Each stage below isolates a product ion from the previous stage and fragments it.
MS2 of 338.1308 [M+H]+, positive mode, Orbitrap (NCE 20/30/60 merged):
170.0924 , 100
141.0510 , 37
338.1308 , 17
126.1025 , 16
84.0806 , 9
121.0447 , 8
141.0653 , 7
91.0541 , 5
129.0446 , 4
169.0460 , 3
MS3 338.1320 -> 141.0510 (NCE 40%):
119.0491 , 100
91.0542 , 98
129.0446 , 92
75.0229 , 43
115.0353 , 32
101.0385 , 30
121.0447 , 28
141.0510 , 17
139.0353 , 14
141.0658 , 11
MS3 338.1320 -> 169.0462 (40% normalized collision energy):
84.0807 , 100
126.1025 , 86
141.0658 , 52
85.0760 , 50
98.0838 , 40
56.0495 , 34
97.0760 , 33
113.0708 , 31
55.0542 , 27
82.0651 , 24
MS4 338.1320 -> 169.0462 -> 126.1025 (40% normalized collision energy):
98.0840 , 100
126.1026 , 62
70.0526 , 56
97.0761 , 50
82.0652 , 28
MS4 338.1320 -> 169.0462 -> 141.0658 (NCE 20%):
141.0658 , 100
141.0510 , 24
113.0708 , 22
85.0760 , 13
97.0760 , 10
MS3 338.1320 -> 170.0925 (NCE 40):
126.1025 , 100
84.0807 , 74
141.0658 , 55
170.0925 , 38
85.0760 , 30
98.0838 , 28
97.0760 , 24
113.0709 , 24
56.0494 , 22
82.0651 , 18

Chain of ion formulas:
C16H18F2N3O3+ -(C8H11N3O3)-> C8H7F2+
C16H18F2N3O3+ -(C7H11N3O2)-> C9H7F2O+
C16H18F2N3O3+ -(C9H6F2O)-> C7H12N3O2+
Best-fit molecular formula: C16H17F2N3O3
Candidate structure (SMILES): O=C(CCc1cccc(F)c1F)N1CCCC(c2n[nH]c(=O)o2)C1
